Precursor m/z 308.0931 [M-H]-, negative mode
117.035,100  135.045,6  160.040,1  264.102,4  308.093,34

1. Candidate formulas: C18H15NO4 (+0.9 ppm), C6H15F4N7OS (+2.9 ppm), C11H17F6NS (+5.8 ppm), C10H20ClN5O2S (-7.3 ppm); 47 CHNOPSFCl formulas within 10 ppm
2. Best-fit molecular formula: C18H15NO4
3. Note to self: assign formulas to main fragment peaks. 264.102 C17H14NO2-, 135.045 C8H7O2-, 117.035 C8H5O-
4. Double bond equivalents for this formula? 12
5. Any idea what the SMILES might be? O=C(O)c1ccc(CCNC(=O)c2coc3ccccc23)cc1
6. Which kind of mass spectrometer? Bruker timsTOF Pro 2
7. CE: 20/40/60 eV combined
8. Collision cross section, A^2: 176.1
